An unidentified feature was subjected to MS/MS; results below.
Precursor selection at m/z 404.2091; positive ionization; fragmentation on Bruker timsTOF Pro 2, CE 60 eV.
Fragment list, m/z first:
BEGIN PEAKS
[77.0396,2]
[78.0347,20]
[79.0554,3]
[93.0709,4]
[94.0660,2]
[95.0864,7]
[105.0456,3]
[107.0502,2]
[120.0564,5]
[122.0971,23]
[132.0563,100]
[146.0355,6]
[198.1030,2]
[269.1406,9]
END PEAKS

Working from [M+H]+: M = 404.2091 - 1.0073 = 403.2018 Da.
Accurate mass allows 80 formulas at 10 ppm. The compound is C23H25N5O2 (+2.5 ppm, 14 rings plus double bonds).
Reading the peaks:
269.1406 C15H17N4O+, loss of C8H9NO
146.0355 C7H4N3O+, loss of C16H22N2O
132.0563 C7H6N3+, loss of C16H20N2O2
122.0971 C8H12N+, loss of C15H14N4O2
120.0564 C6H6N3+, loss of C17H20N2O2
95.0864 C7H11+, loss of C16H15N5O2
78.0347 C5H4N+, loss of C18H22N4O2
Pieces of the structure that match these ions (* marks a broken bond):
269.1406 *CN1CC2CCCC2(c2nc(-c3cccnc3)no2)C1
146.0355 *c1nc(-c2cccnc2)no1
122.0971 *CN1CC2CCCC2(*)C1
78.0347 *c1cccnc1
Our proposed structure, O=C(CCN1CC2CCCC2(c2nc(-c3cccnc3)no2)C1)Nc1ccccc1, matches the formula C23H25N5O2.
